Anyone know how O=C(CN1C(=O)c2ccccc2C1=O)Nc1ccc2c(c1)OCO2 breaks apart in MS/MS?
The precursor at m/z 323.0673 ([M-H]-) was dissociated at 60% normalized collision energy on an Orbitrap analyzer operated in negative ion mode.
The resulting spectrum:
164.034, 2.7 C8H6NO3-
160.040, 10.6 C9H6NO2-
159.032, 3.1 C9H5NO2-
146.024, 100.0 C8H4NO2-
134.024, 9.0 C7H4NO2-
133.029, 3.8 C8H5O2-
132.045, 39.5 C8H6NO-
102.034, 6.1 C7H4N-
41.998, 4.3 CNO-
